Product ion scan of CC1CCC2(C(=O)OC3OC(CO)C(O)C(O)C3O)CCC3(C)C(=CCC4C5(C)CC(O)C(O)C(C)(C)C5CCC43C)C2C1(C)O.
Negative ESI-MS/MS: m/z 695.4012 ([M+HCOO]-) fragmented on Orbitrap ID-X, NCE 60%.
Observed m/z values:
strong (>30%): 59.0135 [C2H3O2-] 71.0499 [C4H7O-] 393.3138 [C28H41O-] 423.3253 [C29H43O2-] 469.3313 [C30H45O4-] 487.3421 [C30H47O5-]
medium (5-30%): 58.0057 [C2H2O2-] 427.3206 [C28H43O3-]
